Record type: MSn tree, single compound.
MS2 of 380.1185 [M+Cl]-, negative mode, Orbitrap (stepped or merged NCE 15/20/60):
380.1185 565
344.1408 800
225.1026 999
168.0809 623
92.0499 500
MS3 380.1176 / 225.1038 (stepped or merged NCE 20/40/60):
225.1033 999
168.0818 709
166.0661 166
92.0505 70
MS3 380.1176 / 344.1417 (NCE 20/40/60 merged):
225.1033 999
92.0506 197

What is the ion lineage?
C21H19ClN3O2-, minus C7H6ClNO gives C14H13N2O-
C21H19ClN3O2-, minus ClH gives C21H18N3O2-
FORMULA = C21H19N3O2
NAME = 3-[(anilinocarbonyl)amino]-N-methyl-N-phenylbenzamide
SMILES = c1ccc(N(C)C(=O)c2cccc(NC(=O)Nc3ccccc3)c2)cc1
